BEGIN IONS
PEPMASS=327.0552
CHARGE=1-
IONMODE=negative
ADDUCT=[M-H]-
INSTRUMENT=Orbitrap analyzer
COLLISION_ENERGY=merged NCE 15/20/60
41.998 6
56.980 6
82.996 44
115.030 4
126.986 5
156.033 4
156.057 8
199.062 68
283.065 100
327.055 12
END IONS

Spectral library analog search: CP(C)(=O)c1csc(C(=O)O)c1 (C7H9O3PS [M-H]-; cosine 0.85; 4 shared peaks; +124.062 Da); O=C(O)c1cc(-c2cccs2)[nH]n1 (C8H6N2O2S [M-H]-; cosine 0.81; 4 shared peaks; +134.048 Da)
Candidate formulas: C12H16ClF3N2OS (+0.2 ppm), C15H12N4O3S (-1.6 ppm), C10H18ClF4O3P (+2.0 ppm), C13H6F2N8O (-2.4 ppm), C12H18F2O4S2 (+3.1 ppm); 44 CHNOPSFCl formulas within 5 ppm
Molecular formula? C15H12N4O3S
Any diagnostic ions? 41.998 = cyanate
Tentative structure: Cc1nc(-c2cccc(NC(=O)c3ccc(C(=O)O)s3)c2)n[nH]1
